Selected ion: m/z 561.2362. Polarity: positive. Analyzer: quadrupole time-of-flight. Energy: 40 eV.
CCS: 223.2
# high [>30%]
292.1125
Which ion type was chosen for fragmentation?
[2M+Na]+
Which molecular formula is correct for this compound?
C14H17F2NO2
